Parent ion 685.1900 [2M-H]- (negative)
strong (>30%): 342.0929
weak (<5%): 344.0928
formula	C16H19ClFNO4
instrument	Bruker timsTOF Pro 2
collision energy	20 eV
ccs	244.9
